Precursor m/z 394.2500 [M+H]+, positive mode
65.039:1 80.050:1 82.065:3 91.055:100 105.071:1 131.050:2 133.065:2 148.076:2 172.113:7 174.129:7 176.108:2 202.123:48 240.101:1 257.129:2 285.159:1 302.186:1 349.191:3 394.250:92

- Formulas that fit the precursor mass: C24H31N3O2 (+2.8 ppm), C18H33F2N3O4 (-3.0 ppm), C18H36ClN3O4 (+8.4 ppm); 37 CHNOPSFCl formulas within 10 ppm
- Deduce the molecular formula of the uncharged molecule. C24H31N3O2
- Formula, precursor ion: C24H32N3O2+
- Top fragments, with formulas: 202.123 C13H16NO+; 174.129 C12H16N+; 91.055 C7H7+
- SMILES: CN(C)C(=O)c1cccc(CCNC(=O)C2CCN(Cc3ccccc3)CC2)c1
- MS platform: Bruker timsTOF Pro 2
- CE: stepped 20/40/60 eV
- Collision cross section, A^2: 192.1
